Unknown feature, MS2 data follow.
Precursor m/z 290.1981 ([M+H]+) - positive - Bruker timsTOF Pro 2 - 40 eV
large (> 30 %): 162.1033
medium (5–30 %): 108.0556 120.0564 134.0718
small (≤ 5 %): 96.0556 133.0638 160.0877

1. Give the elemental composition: C15H23N5O
2. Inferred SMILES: O=C(CNCC1CCCN1c1cccnn1)NCC1CC1
